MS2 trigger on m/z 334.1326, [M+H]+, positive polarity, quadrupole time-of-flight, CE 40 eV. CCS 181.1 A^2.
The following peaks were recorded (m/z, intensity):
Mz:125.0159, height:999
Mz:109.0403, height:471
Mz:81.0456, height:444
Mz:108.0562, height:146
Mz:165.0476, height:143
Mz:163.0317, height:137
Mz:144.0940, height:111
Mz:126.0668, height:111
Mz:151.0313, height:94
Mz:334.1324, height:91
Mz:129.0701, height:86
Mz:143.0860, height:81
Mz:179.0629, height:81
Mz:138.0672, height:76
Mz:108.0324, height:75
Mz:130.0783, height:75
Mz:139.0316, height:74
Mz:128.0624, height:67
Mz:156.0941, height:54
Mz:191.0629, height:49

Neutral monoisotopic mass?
333.1244
What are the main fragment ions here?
165.0476 C10H10Cl+; 125.0159 C7H6Cl+; 109.0403 C5H5N2O+; 108.0562 C5H6N3+; 81.0456 C4H5N2+
Molecular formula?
C17H20ClN3O2
Equivalents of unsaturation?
9
Structural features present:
amide; benzene ring; imidazole; aryl chloride
Annotated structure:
C(NC(=O)Cc1ncc[nH]1)C1(c2ccccc2Cl)CCOCC1
Known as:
N-{[4-(2-chlorophenyl)oxan-4-yl]methyl}-2-(1H-imidazol-2-yl)acetamide
